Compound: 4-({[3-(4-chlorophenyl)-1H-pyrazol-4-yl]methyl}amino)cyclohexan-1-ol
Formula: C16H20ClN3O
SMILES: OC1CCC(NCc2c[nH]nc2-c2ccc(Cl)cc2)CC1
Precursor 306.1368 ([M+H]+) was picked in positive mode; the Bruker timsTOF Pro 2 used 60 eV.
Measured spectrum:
strong (>30%): 155.061 129.058 128.051 164.027 174.011 111.000 156.068 101.039 102.046 137.016 81.070
